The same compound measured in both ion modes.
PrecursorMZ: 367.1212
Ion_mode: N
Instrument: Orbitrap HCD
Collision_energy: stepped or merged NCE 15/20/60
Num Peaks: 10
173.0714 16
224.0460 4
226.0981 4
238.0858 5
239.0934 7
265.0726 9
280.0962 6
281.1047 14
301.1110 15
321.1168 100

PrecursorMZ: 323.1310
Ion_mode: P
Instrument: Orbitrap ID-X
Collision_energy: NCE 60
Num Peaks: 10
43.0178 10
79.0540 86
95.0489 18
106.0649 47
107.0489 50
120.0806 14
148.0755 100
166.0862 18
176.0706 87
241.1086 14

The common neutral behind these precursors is 322.1230 from 367.1212 as [M+HCOO]-; 322.1237 from 323.1310 as [M+H]+.
1. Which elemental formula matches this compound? C15H16F2N4O2
2. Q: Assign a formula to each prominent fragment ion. from the [M+H]+ precursor, 241.1086 C13H13N4O+, 176.0706 C10H10NO2+, 148.0755 C9H10NO+, 120.0806 C8H10N+, 106.0649 C7H8N+
3. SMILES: CC(=O)Nc1cc(C(=O)Nc2cnn(C)c2C(F)F)ccc1C
